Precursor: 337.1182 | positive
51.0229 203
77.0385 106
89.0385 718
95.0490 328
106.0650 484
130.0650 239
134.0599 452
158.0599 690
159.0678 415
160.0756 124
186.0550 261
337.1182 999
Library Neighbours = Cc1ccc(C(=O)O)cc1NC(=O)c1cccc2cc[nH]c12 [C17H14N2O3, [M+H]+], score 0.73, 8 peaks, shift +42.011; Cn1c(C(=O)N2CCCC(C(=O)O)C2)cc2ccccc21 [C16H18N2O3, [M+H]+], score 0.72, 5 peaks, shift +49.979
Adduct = [M+H]+
Formula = C19H16N2O4
Precursor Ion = C19H17N2O4+
Smiles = Cn1c(=O)cc(C(=O)Nc2ccc3c(c2)OCCO3)c2ccccc21
Name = CeMMEC13
Instrument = Orbitrap ID-X, MSn scans merged into one pseudo-MS2
Collision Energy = stepped or merged NCE 20/40/45/60
